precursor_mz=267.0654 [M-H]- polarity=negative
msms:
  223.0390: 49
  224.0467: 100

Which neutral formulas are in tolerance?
C11H13ClN4O2 (-0.1 ppm), C10H13N4O3P (+0.6 ppm), C9H9FN6O3 (+2.5 ppm), C16H12O4 (-3.3 ppm); 18 CHNOPSFCl formulas within 5 ppm
What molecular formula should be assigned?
C16H12O4
Which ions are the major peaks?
223.0390 C14H7O3-
Rings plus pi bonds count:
11
Which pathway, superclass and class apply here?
Polyketides > Polycyclic aromatic polyketides
Enter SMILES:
COc1c(C)c(O)cc2c1C(=O)c1ccccc1C2=O
Name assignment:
Rubiadin 1-methyl ether
Where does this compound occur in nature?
Morinda lucida, Morinda citrifolia, Gynochthodes officinalis, Prismatomeris tetrandra and others
MS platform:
Orbitrap ID-X
Which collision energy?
NCE 60
